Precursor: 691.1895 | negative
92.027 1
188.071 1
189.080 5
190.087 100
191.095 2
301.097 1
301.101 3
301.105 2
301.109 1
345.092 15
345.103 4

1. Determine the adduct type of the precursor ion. [2M-H]-
2. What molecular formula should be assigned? C17H18N2O4S
3. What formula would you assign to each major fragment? 345.092 C17H17N2O4S-; 190.087 C11H12NO2-
4. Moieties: carboxylic acid, amide, benzene ring, pyrrolidine, thiazole
5. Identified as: 1-{3-[(2-methyl-1,3-thiazol-4-yl)methoxy]benzoyl}pyrrolidine-3-carboxylic acid
6. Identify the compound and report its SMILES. Cc1nc(COc2cccc(C(=O)N3CCC(C(=O)O)C3)c2)cs1
7. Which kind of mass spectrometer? Bruker timsTOF Pro 2
8. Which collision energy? 60 eV
9. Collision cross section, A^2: 249.5
